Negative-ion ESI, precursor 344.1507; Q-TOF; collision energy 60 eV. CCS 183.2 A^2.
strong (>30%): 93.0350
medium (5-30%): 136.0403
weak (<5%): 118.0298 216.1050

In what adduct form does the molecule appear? [M-H]-. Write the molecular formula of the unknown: C19H23NO5. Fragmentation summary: 216.1050 C13H14NO2-, 136.0403 C7H6NO2-, 93.0350 C6H5O-. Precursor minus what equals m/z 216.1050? C6H8O3. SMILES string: O=C(c1ccccc1OCC1CC1)N1CC2COCCC2(C(=O)O)C1.
